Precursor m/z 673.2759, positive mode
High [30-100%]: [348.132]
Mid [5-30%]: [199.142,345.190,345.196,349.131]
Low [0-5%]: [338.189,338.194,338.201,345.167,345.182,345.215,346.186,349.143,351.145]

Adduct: [2M+Na]+. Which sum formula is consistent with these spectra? C18H19N3O3. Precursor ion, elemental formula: C36H38N6NaO6+. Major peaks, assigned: 348.132 C18H19N3NaO3+. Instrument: Bruker timsTOF Pro 2. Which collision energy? 20 eV. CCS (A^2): 255.5.
